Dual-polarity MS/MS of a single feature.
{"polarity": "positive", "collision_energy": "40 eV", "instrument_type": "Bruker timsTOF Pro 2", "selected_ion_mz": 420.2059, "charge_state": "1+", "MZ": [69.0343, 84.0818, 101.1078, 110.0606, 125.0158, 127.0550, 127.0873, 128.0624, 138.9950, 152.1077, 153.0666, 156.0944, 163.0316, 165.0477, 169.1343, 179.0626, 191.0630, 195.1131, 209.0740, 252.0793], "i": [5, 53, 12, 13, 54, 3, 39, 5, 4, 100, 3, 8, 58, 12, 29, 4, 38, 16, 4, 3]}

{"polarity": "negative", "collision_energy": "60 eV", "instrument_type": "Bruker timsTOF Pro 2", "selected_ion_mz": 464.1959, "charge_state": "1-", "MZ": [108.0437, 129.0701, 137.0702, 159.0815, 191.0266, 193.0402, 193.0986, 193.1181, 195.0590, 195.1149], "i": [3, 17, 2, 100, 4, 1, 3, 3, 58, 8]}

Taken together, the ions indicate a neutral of 419.1986 from 420.2059 as [M+H]+, 419.1977 from 464.1959 as [M+HCOO]-.
1. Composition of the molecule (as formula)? C22H30ClN3O3
2. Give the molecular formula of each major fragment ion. from the [M+H]+ precursor, 163.0316 C10H8Cl+, 152.1077 C9H14NO+, 127.0873 C6H11N2O+, 125.0158 C7H6Cl+, 84.0818 C5H10N+
3. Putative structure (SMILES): O=C(NCC1(c2ccc(Cl)cc2)CCOCC1)NC1CCN(C(=O)C2CC2)CC1
4. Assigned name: 3-{[4-(4-chlorophenyl)oxan-4-yl]methyl}-1-(1-cyclopropanecarbonylpiperidin-4-yl)urea
